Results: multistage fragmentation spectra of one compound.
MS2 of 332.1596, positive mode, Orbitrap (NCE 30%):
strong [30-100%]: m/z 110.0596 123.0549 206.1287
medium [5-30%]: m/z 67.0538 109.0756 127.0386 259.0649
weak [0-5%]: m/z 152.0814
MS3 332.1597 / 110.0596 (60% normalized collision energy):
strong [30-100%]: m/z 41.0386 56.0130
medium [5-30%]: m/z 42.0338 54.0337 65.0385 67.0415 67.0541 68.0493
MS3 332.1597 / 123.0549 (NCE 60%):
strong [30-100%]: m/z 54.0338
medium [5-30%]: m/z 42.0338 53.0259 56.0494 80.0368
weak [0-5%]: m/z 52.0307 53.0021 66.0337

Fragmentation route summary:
C17H22N3O4+, minus C11H14N2O3 gives C6H8NO+
C17H22N3O4+, minus C11H15NO3 gives C6H7N2O+
Question: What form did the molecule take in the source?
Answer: [M+H]+
Question: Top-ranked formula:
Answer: C17H21N3O4
Question: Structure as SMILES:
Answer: Cc1cc(C(=O)N2CCC(Oc3cc(C)oc(=O)c3)CC2)n(C)n1
